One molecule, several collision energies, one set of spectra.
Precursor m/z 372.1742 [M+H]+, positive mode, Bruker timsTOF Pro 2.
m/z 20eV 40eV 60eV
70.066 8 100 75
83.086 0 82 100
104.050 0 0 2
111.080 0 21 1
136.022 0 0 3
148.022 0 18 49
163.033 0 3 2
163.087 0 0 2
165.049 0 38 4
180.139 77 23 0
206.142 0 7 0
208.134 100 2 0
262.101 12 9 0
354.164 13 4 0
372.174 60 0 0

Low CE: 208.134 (C12H18NO2+) most intense. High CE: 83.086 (C6H11+) most intense.
Formula: C20H25N3O2S
Smiles: O=C(NCc1nc2ccccc2s1)C1CCCN1C(=O)C1CCCCC1
